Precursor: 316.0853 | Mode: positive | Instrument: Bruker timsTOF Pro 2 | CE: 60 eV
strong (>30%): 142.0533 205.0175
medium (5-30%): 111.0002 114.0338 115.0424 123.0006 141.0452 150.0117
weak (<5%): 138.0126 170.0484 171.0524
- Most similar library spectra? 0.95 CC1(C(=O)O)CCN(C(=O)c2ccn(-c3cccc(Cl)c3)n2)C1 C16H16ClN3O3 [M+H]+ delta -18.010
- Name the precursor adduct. [M+H-NH3]+
- Formula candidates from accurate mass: C13H17F5O4 (-0.4 ppm), C16H17ClN4O2 (+1.7 ppm), C10H18F2N2O8 (+4.4 ppm), C9H19F2N4O5P (-4.6 ppm), C14H21FN2O2S2 (+5.2 ppm); 82 CHNOPSFCl formulas within 10 ppm
- From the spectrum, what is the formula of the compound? C16H17ClN4O2
- Molecular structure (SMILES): NC(=O)C1(NC(=O)c2ccn(-c3ccccc3Cl)n2)CCCC1
